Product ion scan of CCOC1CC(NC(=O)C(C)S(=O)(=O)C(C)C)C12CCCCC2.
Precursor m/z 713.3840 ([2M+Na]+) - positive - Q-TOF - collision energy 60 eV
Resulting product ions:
mz_values: [368.1864, 262.1782, 206.1525, 232.1301, 261.1682, 122.0569, 217.1453, 216.1349]
intensity_values: [100, 25, 25, 10, 4, 3, 3, 2]
annotation: ["C17H31NNaO4S+", "C14H25NNaO2+", "C11H21NNaO+", "C12H19NNaO2+", null, "C5H9NNaO+", null, "C12H19NNaO+"]
CCS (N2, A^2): 273.8
